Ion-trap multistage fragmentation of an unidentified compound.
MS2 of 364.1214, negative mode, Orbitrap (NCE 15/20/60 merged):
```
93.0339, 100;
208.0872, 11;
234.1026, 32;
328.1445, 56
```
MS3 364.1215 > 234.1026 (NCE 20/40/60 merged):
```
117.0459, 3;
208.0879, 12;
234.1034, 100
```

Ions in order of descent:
C21H19ClN3O- -(C6H7ClO)-> C15H12N3-
Q: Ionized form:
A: [M+Cl]-
Q: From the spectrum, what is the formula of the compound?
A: C21H19N3O
Q: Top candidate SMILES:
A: c1ccc(Nc2nc3ccccc3n2CCOc2ccccc2)cc1
Q: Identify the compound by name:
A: N-[1-(2-phenoxyethyl)-1H-benzimidazol-2-yl]-N-phenylamine
